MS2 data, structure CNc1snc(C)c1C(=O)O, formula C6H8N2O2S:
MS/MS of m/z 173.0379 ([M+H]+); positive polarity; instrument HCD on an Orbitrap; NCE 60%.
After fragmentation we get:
mass = [42.0337,44.9791,58.9947,70.9947,74.0056,82.0284,84.9739,86.0055,100.0212,114.0005,128.0163,155.0272];
h = [100,62,4,2,36,9,6,8,4,13,5,6];
